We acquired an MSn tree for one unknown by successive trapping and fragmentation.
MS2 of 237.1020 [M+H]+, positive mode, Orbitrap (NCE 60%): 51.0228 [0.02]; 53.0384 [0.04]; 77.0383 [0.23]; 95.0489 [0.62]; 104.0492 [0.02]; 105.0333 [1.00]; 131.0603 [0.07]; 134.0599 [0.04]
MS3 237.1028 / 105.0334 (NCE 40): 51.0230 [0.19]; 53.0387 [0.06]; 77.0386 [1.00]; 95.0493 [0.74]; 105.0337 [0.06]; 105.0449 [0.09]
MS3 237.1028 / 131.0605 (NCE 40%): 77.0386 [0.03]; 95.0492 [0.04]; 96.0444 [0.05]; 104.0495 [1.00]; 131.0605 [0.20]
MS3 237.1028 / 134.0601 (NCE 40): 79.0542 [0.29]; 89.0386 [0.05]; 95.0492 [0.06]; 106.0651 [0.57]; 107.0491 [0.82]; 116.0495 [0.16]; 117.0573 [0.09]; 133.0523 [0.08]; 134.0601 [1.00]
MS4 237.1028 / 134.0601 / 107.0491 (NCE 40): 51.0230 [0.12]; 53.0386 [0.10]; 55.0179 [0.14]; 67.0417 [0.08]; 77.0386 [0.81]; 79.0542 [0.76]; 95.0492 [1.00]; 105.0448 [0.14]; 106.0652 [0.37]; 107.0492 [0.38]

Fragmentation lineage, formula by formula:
C15H13N2O+, minus C8H8N2 gives C7H5O+
C15H13N2O+, minus C7H6O gives C8H7N2+
1. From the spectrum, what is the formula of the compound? C15H12N2O
2. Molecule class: Indoles and derivatives / Indoles
3. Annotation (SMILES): O=C(Nc1ccc2[nH]ccc2c1)c1ccccc1
4. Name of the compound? N-(1H-indol-5-yl)benzamide
